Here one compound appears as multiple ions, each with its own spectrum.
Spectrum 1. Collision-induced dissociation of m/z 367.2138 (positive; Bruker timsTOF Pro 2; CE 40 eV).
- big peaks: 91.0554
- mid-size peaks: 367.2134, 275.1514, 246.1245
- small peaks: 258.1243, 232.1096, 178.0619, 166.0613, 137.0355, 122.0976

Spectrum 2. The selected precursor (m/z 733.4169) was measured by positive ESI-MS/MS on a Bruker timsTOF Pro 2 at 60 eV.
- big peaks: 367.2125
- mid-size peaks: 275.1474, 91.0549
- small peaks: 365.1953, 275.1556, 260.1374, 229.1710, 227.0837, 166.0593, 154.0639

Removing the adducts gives 366.2065 from 367.2138 as [M+H]+; 366.2048 from 733.4169 as [2M+H]+.
Predicted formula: C21H26N4O2. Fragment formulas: from the [2M+H]+ precursor, 367.2125 C21H27N4O2+; 365.1953 C21H25N4O2+; 91.0549 C7H7+. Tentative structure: COc1ccc(C(=O)N2CCC3(CCN(Cc4ccccc4)C3)CC2)nn1.
